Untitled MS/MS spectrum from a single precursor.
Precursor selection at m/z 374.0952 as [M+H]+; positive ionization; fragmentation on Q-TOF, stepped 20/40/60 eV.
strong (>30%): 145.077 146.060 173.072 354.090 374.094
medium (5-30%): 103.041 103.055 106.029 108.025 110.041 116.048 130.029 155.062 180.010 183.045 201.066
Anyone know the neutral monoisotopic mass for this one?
373.0874
Give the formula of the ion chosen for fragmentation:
C18H14F2N3O4+
What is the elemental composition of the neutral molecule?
C18H13F2N3O4
Identify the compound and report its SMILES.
Cn1nc(CC(=O)Nc2ccc3c(c2)OC(F)(F)O3)c2ccccc2c1=O
